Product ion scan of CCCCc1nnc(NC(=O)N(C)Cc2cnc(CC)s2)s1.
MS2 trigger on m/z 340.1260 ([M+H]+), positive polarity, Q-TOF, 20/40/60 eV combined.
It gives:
tall (>30%) | 184.0548 [C7H10N3OS+]	157.0805 [C7H13N2S+]	114.0382 [C5H8NS+]
medium (5-30%) | 340.1278 [C14H22N5OS2+]	126.0382 [C6H8NS+]	99.0153 [C4H5NS+]
short (<5%) | 215.0969 [C8H15N4OS+]	141.0492 [C6H9N2S+]	93.0582	86.0073 [C3H4NS+]
